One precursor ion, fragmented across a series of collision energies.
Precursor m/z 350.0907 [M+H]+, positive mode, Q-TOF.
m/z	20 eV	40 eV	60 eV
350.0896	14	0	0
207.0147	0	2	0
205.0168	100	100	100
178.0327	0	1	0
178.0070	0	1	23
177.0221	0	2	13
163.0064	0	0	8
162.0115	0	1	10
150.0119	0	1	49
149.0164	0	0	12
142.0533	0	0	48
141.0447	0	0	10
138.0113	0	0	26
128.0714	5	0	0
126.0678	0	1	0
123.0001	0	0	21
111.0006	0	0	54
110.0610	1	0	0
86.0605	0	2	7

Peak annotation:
205.0168 C10H6ClN2O+, 177.0221 C9H6ClN2+, 142.0533 C9H6N2+, 111.0006 C6H4Cl+
Which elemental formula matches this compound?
C16H16ClN3O4
In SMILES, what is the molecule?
O=C(O)CC1CN(C(=O)c2cnn(-c3cccc(Cl)c3)c2)CCO1
